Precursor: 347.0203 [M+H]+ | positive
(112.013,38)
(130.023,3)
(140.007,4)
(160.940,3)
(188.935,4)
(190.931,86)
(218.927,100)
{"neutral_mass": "346.0128", "formula": "C13H13BrF2N2O2", "fragments": "218.927 C7H2BrF2O+, 190.931 C6H2BrF2+, 112.013 C6H2F2+", "smiles": "Fc1cc(F)c(C(=O)N2CC(C)C(C(N)=O)C2)cc1Br", "instrument": "Bruker timsTOF Pro 2", "collision_energy": "60 eV", "ccs": "164.8"}
